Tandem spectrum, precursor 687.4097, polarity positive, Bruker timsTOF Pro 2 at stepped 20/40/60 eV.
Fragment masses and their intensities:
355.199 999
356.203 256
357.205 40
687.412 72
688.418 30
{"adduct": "[2M+Na]+", "formula": "C19H28N2O3", "precursor_ion": "C38H56N4NaO6+", "fragments": "355.199 C19H28N2NaO3+", "rdbe": "7"}
